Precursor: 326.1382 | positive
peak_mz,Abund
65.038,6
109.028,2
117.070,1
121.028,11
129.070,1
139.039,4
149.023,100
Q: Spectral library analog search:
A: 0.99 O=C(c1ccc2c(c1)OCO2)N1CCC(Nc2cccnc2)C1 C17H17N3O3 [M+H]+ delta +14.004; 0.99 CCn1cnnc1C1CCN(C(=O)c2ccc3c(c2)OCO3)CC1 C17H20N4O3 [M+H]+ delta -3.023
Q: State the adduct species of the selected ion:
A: [M+H]+
Q: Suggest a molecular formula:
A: C19H19NO4
Q: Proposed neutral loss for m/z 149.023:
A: C11H15NO
Q: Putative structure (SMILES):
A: CN(CC1Cc2ccccc2CO1)C(=O)c1ccc2c(c1)OCO2
Q: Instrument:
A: Orbitrap ID-X
Q: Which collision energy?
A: NCE 60%
